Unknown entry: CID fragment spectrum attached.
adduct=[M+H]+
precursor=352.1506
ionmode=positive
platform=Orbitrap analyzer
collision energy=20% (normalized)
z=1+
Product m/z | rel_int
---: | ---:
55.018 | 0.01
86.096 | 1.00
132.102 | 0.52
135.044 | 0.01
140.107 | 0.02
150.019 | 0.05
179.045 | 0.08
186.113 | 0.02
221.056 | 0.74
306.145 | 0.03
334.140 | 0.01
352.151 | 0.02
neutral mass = 351.1430
precursor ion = C16H22N3O6+
fragments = 221.056 C10H9N2O4+; 132.102 C6H14NO2+; 86.096 C5H12N+
diagnostic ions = 86.096 = leucine/isoleucine immonium
formula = C16H21N3O6
rdbe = 8
groups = carboxylic acid, amide, nitro, benzene ring
smiles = CC(C)CC(NC(=O)CCNC(=O)c1ccc([N+](=O)[O-])cc1)C(=O)O
